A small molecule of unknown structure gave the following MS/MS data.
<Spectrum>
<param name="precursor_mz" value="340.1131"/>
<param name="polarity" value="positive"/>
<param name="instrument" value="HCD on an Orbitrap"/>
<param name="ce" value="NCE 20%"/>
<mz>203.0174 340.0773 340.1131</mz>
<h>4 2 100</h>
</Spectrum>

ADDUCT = [M+H]+
FORMULA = C15H18FN3O3S
SMILES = CCOc1ccc(S(=O)(=O)N2CC(Cn3ccnc3)C2)cc1F
NAME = 1-{[1-(4-ethoxy-3-fluorobenzenesulfonyl)azetidin-3-yl]methyl}-1H-imidazole
